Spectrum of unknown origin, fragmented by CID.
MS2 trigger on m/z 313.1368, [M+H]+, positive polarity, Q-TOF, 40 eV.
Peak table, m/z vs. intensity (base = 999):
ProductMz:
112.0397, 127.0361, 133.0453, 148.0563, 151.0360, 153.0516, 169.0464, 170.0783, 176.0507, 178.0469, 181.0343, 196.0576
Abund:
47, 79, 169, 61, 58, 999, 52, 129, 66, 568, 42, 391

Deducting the [M+H]+ adduct from the precursor gives 313.1368 - 1.0073 = 312.1295 Da.
Mass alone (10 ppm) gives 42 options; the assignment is C15H18F2N2O3, error +3.1 ppm, RDBE 7.
Interpretation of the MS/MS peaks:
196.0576 C10H8F2NO+, loss of C5H11NO2
178.0469 C10H6F2N+, loss of C5H13NO3
170.0783 C9H10F2N+, loss of C6H9NO3
153.0516 C9H7F2+, loss of C6H12N2O3
133.0453 C9H6F+, loss of C6H13FN2O3
Substructures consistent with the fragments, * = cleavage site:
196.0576 *C(=O)N1CCc2c(F)ccc(F)c2C1
170.0783 *N1CCc2c(F)ccc(F)c2C1
153.0516 *CCc1c(F)ccc(F)c1C*
Match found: C15H18F2N2O3 / COC(=O)CCCNC(=O)N1CCc2c(F)ccc(F)c2C1
